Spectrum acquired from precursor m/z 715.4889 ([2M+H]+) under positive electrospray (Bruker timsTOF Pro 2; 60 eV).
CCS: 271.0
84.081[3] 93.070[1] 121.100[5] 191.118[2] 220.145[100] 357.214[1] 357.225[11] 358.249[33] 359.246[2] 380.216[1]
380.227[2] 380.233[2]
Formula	C21H31N3O2
Smiles	O=C(CCCC1CCCC1)N1CCC(CN(C)C(=O)c2cccnc2)C1
